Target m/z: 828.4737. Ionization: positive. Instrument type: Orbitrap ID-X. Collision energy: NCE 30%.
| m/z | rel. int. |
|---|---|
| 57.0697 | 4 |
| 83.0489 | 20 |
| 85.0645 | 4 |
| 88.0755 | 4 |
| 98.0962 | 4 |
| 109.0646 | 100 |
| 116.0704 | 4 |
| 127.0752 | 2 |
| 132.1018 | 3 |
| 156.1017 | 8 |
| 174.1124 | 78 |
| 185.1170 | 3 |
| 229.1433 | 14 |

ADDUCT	[M+H]+
FORMULA	C42H69NO15
SMILES	COC1C(OC(C)=O)CC(=O)OC(C)CC=CC=CC(O)C(C)CC(CC=O)C1OC1OC(C)C(OC2CC(C)(O)C(OC(=O)CC(C)C)C(C)O2)C(N(C)C)C1O
NAME	josamycin
